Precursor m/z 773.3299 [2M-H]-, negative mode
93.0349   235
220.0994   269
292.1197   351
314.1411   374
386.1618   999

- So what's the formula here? C21H25NO6
- Assign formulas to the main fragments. 386.1618 C21H24NO6-; 314.1411 C18H20NO4-; 292.1197 C15H18NO5-
- Exam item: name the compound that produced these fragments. 3-{1-[5-methyl-4-(phenoxymethyl)furan-2-yl]-N-(oxan-4-yl)formamido}propanoic acid
- Inferred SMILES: O=C(O)CCN(C(=O)c1cc(COc2ccccc2)c(C)o1)C1CCOCC1
- Instrument: Bruker timsTOF Pro 2
- Energy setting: 20/40/60 eV combined
- CCS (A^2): 278.6
